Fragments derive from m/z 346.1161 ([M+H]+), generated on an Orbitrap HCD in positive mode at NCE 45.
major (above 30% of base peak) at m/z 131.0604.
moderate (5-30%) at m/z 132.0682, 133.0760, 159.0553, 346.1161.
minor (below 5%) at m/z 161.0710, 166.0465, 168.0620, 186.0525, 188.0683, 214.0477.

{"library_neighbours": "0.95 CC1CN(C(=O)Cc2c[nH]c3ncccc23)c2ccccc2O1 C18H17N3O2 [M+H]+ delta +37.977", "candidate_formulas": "C18H14F3N3O (-0.2 ppm), C10H18F3N5O3S (+1.7 ppm), C16H19N5S2 (+1.8 ppm), C9H17F2N5O7 (-2.3 ppm), C11H21ClFN3O6 (-4.3 ppm); 38 CHNOPSFCl formulas within 5 ppm", "formula": "C18H14F3N3O", "smiles": "C(F)(F)(F)c1cccc2c1CCN2C(=O)Cc1c[nH]c2ncccc12"}
